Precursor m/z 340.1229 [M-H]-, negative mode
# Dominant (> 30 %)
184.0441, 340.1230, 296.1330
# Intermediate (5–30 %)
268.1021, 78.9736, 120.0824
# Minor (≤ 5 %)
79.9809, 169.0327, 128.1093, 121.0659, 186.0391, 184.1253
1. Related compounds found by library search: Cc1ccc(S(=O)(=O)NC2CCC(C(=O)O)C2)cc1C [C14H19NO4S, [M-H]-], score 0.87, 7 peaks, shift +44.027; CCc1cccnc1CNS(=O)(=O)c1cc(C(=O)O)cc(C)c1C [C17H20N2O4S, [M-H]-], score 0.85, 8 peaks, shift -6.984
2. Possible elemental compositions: C16H23NO5S (+1.4 ppm), C17H25ClNO2P (-2.8 ppm), C22H16FN3 (-7.8 ppm); 54 CHNOPSFCl formulas within 10 ppm
3. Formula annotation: C16H23NO5S
4. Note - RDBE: 6
5. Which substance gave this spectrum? 3-{[3-(1-hydroxycyclobutyl)propyl]sulfamoyl}-2,6-dimethylbenzoic acid
6. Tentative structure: Cc1ccc(S(=O)(=O)NCCCC2(O)CCC2)c(C)c1C(=O)O
7. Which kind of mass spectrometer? Bruker timsTOF Pro 2
8. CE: stepped 20/40/60 eV
9. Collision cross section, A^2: 172.6
